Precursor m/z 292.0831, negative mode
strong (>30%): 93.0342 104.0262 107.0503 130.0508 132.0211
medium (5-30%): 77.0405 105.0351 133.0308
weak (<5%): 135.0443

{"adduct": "[M-H]-", "neutral_mass": "293.0899", "formula": "C14H15NO6", "fragments": "133.0308 C8H5O2-, 132.0211 C8H4O2-, 130.0508 C5H8NO3-, 107.0503 C7H7O-, 105.0351 C7H5O-, 104.0262 C7H4O-, 93.0342 C6H5O-, 77.0405 C6H5-", "smiles": "O=C(O)C1COCCN1C(=O)Cc1ccc2c(c1)OCO2", "name": "4-[2-(1,3-dioxaindan-5-yl)acetyl]morpholine-3-carboxylic acid", "instrument": "Bruker timsTOF Pro 2", "collision_energy": "60 eV", "ccs": "170.9"}
